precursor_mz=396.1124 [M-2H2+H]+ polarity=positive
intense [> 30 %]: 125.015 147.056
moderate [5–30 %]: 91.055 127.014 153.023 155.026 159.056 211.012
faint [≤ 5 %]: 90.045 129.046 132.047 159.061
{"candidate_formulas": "C12H26F4N3O3PS (-1.1 ppm), C11H20ClF6N7 (-2.2 ppm), C21H22ClN3O3 (+3.6 ppm), C12H25ClF3N3O6 (-4.9 ppm); 136 CHNOPSFCl formulas within 10 ppm", "formula": "C21H22ClN3O3", "fragments": "159.056 C9H7N2O+; 155.026 C8H8ClO+; 147.056 C8H7N2O+; 125.015 C7H6Cl+; 91.055 C7H7+", "diagnostic_ions": "125.015 = chlorobenzyl; 91.055 = benzyl/tropylium", "smiles": "COc1ccc(Cl)cc1CC(=O)N(Cc1nc2ccccc2c(=O)[nH]1)C(C)C", "name": "2-(5-chloro-2-methoxyphenyl)-N-[(4-oxo-3,4-dihydroquinazolin-2-yl)methyl]-N-(propan-2-yl)acetamide", "instrument": "Bruker timsTOF Pro 2", "collision_energy": "60 eV", "ccs": "194.8"}
